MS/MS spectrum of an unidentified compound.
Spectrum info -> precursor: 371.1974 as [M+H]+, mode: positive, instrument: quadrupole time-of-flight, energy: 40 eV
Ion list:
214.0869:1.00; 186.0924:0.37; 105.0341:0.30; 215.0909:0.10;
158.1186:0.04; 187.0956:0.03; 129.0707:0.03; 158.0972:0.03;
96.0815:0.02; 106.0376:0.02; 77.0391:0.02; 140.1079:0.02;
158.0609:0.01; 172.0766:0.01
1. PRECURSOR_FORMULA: C21H27N2O4+
2. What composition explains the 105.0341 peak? C7H5O+
3. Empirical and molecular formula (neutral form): C21H26N2O4
4. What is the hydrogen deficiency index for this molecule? 10
5. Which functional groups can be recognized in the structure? carboxylic acid; amide; benzene ring; piperidine
6. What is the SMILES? O=C(O)CCC1CCCN(C(=O)CCCc2ncc(-c3ccccc3)o2)C1
